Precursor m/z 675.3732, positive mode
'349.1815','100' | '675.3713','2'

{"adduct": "[2M+Na]+", "neutral_mass": "326.1918", "formula": "C16H24F2N4O", "instrument": "Bruker timsTOF Pro 2", "collision_energy": "20 eV", "ccs": "249.2"}
